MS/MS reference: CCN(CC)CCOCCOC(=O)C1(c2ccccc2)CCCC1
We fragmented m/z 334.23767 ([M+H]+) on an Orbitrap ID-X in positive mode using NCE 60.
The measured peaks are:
{44.04929   520 "C2H6N+" | 45.03329   33 "C2H5O+" | 67.05387   79 "C5H7+" | 72.08038   732 "C4H10N+" | 73.02801   141 "C3H5O2+" | 91.05383   506 "C7H7+" | 100.11168   999 "C6H14N+" | 145.10080   180 "C11H13+"}
